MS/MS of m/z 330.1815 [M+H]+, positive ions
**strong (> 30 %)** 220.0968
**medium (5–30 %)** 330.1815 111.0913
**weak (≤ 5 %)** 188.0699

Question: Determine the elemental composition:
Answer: C18H23N3O3
Question: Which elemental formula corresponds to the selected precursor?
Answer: C18H24N3O3+
Question: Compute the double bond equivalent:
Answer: 9
Question: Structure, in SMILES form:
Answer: CCn1cc(C2C(C(=O)OC)=C(C)NC3=C2C(=O)CCC3)c(C)n1
Question: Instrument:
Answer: Orbitrap ID-X
Question: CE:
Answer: NCE 30
